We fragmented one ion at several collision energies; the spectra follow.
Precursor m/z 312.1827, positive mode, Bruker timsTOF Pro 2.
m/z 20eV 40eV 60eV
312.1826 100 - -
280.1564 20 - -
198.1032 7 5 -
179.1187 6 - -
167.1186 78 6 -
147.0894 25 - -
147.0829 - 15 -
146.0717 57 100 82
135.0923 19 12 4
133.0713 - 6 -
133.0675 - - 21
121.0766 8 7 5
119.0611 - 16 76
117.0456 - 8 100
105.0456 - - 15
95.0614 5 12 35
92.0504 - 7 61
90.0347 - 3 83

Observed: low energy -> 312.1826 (C17H22N5O+) base peak; high energy -> 117.0456 (C7H5N2+) base peak.
Question: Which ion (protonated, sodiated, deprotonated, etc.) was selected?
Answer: [M+H]+
Question: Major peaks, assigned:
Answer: 280.1564 C16H18N5+, 167.1186 C9H15N2O+, 146.0717 C8H8N3+, 135.0923 C8H11N2+, 119.0611 C7H7N2+, 117.0456 C7H5N2+, 105.0456 C6H5N2+, 95.0614 C5H7N2+
Question: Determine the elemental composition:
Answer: C17H21N5O
Question: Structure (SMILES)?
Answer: COCC1CN(c2nc(C)ccc2C#N)CC1c1cnn(C)c1
